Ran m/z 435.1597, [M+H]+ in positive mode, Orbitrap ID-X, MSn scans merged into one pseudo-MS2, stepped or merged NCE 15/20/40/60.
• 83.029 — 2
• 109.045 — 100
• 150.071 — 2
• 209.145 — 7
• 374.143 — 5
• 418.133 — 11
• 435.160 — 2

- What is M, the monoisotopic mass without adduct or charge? 434.1521
- Which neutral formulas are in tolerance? C24H25F3O2S (-0.7 ppm), C21H24ClFN4O3 (+0.8 ppm), C20H32FO3PS2 (+2.2 ppm), C19H23FN6O3S (-2.8 ppm), C19H28F6S2 (-2.9 ppm); 112 CHNOPSFCl formulas within 5 ppm
- Molecular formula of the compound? C21H24ClFN4O3
- Determine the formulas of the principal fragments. 418.133 C21H22ClFN3O3+, 209.145 C12H18FN2+, 109.045 C7H6F+
- Which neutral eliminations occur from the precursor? H3N (ammonia) to 418.133
- Which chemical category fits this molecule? N-phenylureas
- Assigned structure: CC1CN(Cc2ccc(F)cc2)CCN1C(=O)COc1ccc(Cl)cc1NC(N)=O
